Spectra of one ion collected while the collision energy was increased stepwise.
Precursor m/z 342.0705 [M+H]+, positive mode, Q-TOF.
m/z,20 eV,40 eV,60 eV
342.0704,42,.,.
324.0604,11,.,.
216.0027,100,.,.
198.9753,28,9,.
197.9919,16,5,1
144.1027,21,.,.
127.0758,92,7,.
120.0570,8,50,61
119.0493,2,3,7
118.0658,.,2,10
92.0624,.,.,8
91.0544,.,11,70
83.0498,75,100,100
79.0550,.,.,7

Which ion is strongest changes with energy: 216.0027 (C8H11BrNO+) at the low end, 83.0498 (C5H7O+) at the high end.
Fragments: 324.0604 C15H19BrNO2+, 216.0027 C8H11BrNO+, 198.9753 C8H8BrO+, 197.9919 C8H9BrN+, 144.1027 C7H14NO2+, 127.0758 C7H11O2+, 120.0570 C8H8O+, 118.0658 C8H8N+
Formula: C15H20BrNO3
Smiles: C1COCCC1CC(=O)NC(CO)c1cccc(Br)c1
